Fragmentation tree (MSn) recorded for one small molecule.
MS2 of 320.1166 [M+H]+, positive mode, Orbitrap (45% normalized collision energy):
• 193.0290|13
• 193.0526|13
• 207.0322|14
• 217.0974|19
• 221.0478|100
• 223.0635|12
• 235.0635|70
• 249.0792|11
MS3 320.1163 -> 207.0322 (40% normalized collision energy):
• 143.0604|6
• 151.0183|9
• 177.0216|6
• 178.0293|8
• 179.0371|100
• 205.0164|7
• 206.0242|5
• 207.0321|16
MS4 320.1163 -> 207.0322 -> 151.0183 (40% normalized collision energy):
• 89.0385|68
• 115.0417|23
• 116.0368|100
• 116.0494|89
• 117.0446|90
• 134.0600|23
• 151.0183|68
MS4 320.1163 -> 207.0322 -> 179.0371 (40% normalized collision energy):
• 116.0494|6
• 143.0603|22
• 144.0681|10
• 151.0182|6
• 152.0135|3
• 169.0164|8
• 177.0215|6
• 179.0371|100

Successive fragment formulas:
C16H19ClN3O2+ -(C6H11NO)-> C10H8ClN2O+ -(C2H2NO)-> C8H6ClN+
C16H19ClN3O2+ -(C6H11NO)-> C10H8ClN2O+ -(CO)-> C9H8ClN2+
FORMULA	C16H18ClN3O2
SMILES	O=C(CN(C)c1c(Cl)cnc2ccc(OC)cc12)NC1CC1
